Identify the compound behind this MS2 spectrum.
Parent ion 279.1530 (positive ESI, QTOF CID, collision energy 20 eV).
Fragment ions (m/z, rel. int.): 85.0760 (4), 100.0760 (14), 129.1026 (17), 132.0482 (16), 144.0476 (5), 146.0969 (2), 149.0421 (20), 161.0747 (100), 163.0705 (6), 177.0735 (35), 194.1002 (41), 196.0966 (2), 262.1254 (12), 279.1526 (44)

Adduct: [M+H]+
Formula: C15H22N2OS
Smiles: CC(CN)C(=O)N1CCSC(C)C1c1ccccc1
Name: 3-amino-2-methyl-1-(2-methyl-3-phenylthiomorpholin-4-yl)propan-1-one
